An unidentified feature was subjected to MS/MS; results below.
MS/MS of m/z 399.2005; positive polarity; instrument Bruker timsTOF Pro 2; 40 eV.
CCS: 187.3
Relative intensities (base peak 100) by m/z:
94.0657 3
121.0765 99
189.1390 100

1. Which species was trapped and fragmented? [M+H]+
2. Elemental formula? C19H25F3N4O2
3. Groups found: amide, lactam, pyrazole, trifluoromethyl
4. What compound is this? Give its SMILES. C1(C(=O)NC2CCCc3cn(C4CCCC4)nc32)CC(=O)N(CC(F)(F)F)C1
